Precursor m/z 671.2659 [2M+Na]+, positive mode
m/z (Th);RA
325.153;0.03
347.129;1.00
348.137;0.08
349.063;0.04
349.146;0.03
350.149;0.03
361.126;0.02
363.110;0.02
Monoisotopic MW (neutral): 324.1386. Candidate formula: C18H17FN4O. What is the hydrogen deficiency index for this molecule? 12. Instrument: Bruker timsTOF Pro 2. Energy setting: 20 eV. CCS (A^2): 267.4.
